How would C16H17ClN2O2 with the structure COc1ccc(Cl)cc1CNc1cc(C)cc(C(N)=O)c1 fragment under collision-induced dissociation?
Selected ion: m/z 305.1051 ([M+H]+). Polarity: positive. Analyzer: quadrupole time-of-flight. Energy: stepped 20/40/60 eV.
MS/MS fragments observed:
89.0393 <156>,
91.0547 <68>,
99.0003 <90>,
125.0157 <819>,
127.0315 <75>,
145.0765 <58>,
155.0264 <1000>,
163.0871 <262>
Ion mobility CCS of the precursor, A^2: 168.6
